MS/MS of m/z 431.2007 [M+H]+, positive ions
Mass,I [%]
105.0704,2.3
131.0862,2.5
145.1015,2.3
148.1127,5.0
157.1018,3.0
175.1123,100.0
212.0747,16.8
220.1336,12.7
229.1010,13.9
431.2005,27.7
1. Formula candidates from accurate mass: C23H30N2O4S (+1.8 ppm), C17H32F2N2O6S (-3.5 ppm), C21H29F3N2O2S (+7.5 ppm), C26H24F2N4 (-8.1 ppm); 144 CHNOPSFCl formulas within 10 ppm
2. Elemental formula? C23H30N2O4S
3. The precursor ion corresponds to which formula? C23H31N2O4S+
4. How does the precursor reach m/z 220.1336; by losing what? C10H13NO2S
5. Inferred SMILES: Cc1ccc(C2(C(=O)NC(C)c3ccc(S(=O)(=O)N(C)C)cc3)CCOCC2)cc1
6. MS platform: Bruker timsTOF Pro 2
7. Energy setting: 20 eV
8. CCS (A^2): 205.3
